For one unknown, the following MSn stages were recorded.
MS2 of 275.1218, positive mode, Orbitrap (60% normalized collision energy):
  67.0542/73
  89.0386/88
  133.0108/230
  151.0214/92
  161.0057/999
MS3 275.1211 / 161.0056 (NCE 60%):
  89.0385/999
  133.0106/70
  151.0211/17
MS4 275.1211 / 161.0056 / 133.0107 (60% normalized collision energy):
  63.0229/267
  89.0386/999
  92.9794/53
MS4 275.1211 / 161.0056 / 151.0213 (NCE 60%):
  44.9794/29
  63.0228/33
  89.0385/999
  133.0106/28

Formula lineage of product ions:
C15H19N2OS+, minus C6H14N2 gives C9H5OS+, minus CO gives C8H5S+
{"adduct": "[M+H]+", "formula": "C15H18N2OS", "smiles": "c12ccccc1cc(C(=O)N(C)C(CN)C1CC1)s2"}
